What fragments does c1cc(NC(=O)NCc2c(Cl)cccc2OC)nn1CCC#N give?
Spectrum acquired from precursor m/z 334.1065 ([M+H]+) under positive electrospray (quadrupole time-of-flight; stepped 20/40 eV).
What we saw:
Product m/z  Int.
87.0147  0.268
98.9881  0.169
155.0275  1.000
156.0285  0.912
